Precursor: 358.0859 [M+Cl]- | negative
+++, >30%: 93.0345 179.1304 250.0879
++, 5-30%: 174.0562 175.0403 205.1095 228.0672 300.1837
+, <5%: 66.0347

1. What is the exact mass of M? 323.1158
2. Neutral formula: C19H17NO4
3. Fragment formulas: 250.0879 C16H12NO2-; 228.0672 C13H10NO3-; 174.0562 C10H8NO2-; 93.0345 C6H5O-
4. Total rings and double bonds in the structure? 12
5. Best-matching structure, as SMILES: Cc1cc(=O)oc2cc(NC(=O)C(C)Oc3ccccc3)ccc12
6. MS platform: Orbitrap ID-X
7. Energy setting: NCE 60%
